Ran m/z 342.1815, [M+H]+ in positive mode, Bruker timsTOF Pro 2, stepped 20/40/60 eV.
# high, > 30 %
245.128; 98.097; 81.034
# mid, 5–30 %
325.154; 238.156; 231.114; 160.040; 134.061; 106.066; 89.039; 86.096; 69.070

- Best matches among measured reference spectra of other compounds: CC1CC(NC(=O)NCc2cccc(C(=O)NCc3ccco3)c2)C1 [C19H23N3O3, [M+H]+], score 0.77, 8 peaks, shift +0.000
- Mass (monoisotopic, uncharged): 341.1739
- Which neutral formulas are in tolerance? C10H25FN7O3P (+0.5 ppm), C19H23N3O3 (+0.8 ppm), C14H29FNO5P (-7.4 ppm); 42 CHNOPSFCl formulas within 10 ppm
- Identify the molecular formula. C19H23N3O3
- Which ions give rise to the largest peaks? 325.154 C19H21N2O3+; 245.128 C14H17N2O2+; 160.040 C9H6NO2+; 134.061 C8H8NO+; 81.034 C5H5O+
- Inferred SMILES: c1ccc(C(=O)NCc2ccco2)cc1CNC(=O)NCC1CCC1
- Compound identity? 3-({[(cyclobutylmethyl)carbamoyl]amino}methyl)-N-[(furan-2-yl)methyl]benzamide
